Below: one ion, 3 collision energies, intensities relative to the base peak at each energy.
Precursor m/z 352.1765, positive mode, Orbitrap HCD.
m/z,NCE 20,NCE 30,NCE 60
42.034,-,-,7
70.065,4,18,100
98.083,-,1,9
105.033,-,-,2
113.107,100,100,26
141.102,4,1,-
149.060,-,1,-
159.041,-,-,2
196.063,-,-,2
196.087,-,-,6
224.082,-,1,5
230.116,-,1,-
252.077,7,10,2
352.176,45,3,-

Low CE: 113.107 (C6H13N2+) most intense. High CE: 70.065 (C4H8N+) most intense.
ADDUCT: [M+H]+
FRAGMENTS: 113.107 C6H13N2+; 70.065 C4H8N+
FORMULA: C19H21N5O2
CLASS: Organoheterocyclic compounds > Benzodiazepines > 1,4-benzodiazepines
NAME: pirenzepine
SMILES: CN1CCN(CC(=O)N2c3ccccc3C(=O)Nc3cccnc32)CC1
